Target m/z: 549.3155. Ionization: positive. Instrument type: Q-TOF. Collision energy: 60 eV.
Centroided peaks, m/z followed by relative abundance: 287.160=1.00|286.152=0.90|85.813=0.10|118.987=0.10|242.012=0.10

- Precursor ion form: [2M+Na]+
- Neutral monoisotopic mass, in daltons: 263.1634
- MolecularFormula: C14H21N3O2
- Proposed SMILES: C1CC(c2nc(C3CN4CCCCC4CO3)no2)C1
- Give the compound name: 5-cyclobutyl-3-[(3R)-octahydropyrido[2,1-c][1,4]oxazin-3-yl]-1,2,4-oxadiazole
